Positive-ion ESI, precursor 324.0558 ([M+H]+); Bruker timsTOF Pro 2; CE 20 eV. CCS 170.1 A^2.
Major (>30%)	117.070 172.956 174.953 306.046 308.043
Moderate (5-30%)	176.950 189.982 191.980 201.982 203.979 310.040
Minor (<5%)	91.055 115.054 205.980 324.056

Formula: C16H15Cl2NO2
Smiles: O=C(NCC(O)Cc1ccccc1)c1c(Cl)cccc1Cl
